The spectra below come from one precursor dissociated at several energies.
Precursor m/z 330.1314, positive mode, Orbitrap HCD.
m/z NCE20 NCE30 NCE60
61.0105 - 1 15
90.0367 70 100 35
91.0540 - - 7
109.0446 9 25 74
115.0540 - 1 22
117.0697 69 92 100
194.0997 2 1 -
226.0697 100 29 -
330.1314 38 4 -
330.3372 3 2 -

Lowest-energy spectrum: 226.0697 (C11H13FNOS+) on top. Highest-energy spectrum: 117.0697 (C9H9+) on top.
How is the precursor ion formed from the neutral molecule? [M+H]+
Which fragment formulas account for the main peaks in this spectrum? 226.0697 C11H13FNOS+; 117.0697 C9H9+; 115.0540 C9H7+; 109.0446 C7H6F+; 90.0367 C3H8NS+; 61.0105 C2H5S+
Determine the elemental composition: C19H20FNOS
Structure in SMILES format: O=C(Cc1ccc(F)cc1)N1CCSC(c2ccccc2)CC1
